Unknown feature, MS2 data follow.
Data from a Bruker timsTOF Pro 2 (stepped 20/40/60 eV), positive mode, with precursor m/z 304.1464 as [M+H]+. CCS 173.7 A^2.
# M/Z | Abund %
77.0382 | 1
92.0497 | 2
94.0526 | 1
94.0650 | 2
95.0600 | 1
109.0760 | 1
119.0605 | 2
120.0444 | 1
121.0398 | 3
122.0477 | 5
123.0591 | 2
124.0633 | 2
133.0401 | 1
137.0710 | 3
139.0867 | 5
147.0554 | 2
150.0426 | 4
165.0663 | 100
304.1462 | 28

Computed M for [M+H]+: 304.1464 - 1.0073 = 303.1391
formula_candidates=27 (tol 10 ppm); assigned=C16H18FN3O2; error=+2.7 ppm; rdbe=9
Assign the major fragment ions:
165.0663 C8H9N2O2+, loss of C8H10FN
150.0426 C7H6N2O2+, loss of C9H13FN
139.0867 C7H11N2O+, loss of C9H8FNO
122.0477 C6H6N2O+, loss of C10H13FNO
121.0398 C6H5N2O+, loss of C10H14FNO
With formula C16H18FN3O2, the structure that explains the spectrum is Cc1cc(=O)n(C)cc1NC(=O)NCCc1ccccc1F.
